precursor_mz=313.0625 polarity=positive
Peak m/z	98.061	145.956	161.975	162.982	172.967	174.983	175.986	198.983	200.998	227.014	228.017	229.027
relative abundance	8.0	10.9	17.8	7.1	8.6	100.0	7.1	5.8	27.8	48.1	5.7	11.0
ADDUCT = [M+H]+
CANDIDATE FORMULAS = C9H17N2O6PS (+2.3 ppm), C13H14Cl2N4O (+2.4 ppm), C12H16F3O2PS (-2.7 ppm), C19H8N2O3 (+5.5 ppm); 79 CHNOPSFCl formulas within 10 ppm
FORMULA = C13H14Cl2N4O
FRAGMENTS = 229.027 C11H6ClN4+, 227.014 C10H9Cl2N2+, 200.998 C8H7Cl2N2+, 198.983 C8H5Cl2N2+, 174.983 C6H5Cl2N2+, 172.967 C6H3Cl2N2+, 162.982 C5H5Cl2N2+, 145.956 C5H2Cl2N+
SMILES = Cc1noc(C2CCN(c3ncc(Cl)cc3Cl)CC2)n1
INSTRUMENT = Bruker timsTOF Pro 2
COLLISION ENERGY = 40 eV
CCS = 164.8
